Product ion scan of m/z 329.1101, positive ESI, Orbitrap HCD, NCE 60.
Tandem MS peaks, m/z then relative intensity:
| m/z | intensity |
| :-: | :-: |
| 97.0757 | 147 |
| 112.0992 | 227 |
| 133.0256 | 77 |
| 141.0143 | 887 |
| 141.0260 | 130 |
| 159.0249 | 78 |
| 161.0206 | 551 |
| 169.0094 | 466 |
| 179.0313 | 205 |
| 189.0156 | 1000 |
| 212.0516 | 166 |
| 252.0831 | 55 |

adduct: [M+H]+
formula: C15H15F3N2O3
smiles: O=C(c1cc(O)ccc1C(F)(F)F)N1CCN(C2CC2)C(=O)C1
